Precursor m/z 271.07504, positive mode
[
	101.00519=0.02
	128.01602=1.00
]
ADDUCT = [M+H]+
CANDIDATE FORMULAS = C19H10O2 (-1.2 ppm), C11H14N2O4S (+1.2 ppm), C14H13F3S (-4.6 ppm), C9H19O5PS (-4.9 ppm); 20 CHNOPSFCl formulas within 5 ppm
FORMULA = C11H14N2O4S
RDBE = 6
SMILES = O=C(N(C)Cc1csnc1OC)C1(C(=O)O)CC1
INSTRUMENT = Orbitrap ID-X
COLLISION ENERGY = NCE 15
